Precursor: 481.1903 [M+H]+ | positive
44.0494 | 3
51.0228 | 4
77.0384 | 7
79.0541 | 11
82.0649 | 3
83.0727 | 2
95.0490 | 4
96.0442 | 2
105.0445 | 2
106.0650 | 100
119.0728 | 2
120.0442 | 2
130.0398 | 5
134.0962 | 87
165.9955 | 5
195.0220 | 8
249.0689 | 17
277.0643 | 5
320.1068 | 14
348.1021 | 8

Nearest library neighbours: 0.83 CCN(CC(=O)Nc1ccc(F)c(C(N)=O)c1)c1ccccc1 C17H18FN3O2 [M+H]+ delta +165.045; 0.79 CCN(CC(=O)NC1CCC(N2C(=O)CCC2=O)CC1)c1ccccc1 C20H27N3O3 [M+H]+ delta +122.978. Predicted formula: C25H28N4O4S. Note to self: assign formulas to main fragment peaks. 249.0689 C12H13N2O2S+, 195.0220 C8H7N2O2S+, 134.0962 C9H12N+, 106.0650 C7H8N+, 79.0541 C6H7+. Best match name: 1-(4-CYANOBENZENESULFONYL)-N-[1-OXO-1-(1,2,3,4-TETRAHYDROQUINOLIN-1-YL)PROPAN-2-YL]PIPERIDINE-4-CARBOXAMIDE. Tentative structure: CC(NC(=O)C1CCN(S(=O)(=O)c2ccc(C#N)cc2)CC1)C(=O)N1CCCc2ccccc21. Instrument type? Orbitrap ID-X, MSn scans merged into one pseudo-MS2. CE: stepped or merged NCE 15/20/40/60.
